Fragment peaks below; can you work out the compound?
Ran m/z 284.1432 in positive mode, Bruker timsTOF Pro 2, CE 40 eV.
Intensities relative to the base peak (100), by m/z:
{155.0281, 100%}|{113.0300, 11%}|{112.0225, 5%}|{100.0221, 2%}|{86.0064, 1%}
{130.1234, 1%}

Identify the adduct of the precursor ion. [M+H]+
exact_mass_neutral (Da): 283.1354
Give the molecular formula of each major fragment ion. 155.0281 C6H7N2OS+; 113.0300 C5H7NS+; 112.0225 C5H6NS+
What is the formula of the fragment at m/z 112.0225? C5H6NS+
Give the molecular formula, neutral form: C13H21N3O2S
Structure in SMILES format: CCC1(C)CN(C(=O)NCc2scnc2C)CCO1
